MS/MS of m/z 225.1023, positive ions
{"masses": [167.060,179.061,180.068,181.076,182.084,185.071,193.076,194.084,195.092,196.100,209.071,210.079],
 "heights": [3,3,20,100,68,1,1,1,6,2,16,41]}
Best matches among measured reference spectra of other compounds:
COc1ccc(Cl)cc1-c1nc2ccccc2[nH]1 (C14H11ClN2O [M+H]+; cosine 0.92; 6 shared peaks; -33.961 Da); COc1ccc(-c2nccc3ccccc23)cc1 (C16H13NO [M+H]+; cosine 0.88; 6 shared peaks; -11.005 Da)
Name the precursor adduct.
[M]+
Predicted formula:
C14H13N2O+
Label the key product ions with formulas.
210.079 C13H10N2O+, 182.084 C12H10N2+, 181.076 C12H9N2+
To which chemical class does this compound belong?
Benzodiazines
Compound:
1-methoxy-5-methylphenazin-5-ium
SMILES:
COc1cccc2c1nc1ccccc1[n+]2C
Instrument:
Orbitrap ID-X
CE:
NCE 60%
